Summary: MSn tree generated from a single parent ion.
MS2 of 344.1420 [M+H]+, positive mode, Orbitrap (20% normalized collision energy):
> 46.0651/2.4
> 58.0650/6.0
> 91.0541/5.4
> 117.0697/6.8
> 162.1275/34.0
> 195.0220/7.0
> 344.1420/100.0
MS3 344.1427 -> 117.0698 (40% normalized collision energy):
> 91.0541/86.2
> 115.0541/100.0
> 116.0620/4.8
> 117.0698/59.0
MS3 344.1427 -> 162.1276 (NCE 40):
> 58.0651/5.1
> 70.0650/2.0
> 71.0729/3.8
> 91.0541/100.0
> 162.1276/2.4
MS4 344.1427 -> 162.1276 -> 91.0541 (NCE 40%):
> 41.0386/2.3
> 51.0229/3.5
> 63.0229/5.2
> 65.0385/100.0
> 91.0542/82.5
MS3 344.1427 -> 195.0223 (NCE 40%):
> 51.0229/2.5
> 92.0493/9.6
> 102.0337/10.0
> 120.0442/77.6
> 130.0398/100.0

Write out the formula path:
C18H22N3O2S+ -(C9H13N3O2S)-> C9H9+
C18H22N3O2S+ -(C7H6N2O2S)-> C11H16N+ -(C4H9N)-> C7H7+
C18H22N3O2S+ -(C10H15N)-> C8H7N2O2S+
1. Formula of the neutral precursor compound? C18H21N3O2S
2. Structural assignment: CN(C)CC(Cc1ccccc1)NS(=O)(=O)c1ccc(C#N)cc1
